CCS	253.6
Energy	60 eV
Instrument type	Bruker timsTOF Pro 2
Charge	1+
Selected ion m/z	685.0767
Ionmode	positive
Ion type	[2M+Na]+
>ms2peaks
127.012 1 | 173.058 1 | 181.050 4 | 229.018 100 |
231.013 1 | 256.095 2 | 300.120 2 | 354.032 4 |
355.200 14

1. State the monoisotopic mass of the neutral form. 331.0434
2. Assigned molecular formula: C17H14ClNO2S
3. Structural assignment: O=S(Cc1ccc(Cl)cc1)Cc1cc(-c2ccccc2)on1
4. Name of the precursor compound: 3-{[(4-chlorophenyl)methanesulfinyl]methyl}-5-phenyl-1,2-oxazole
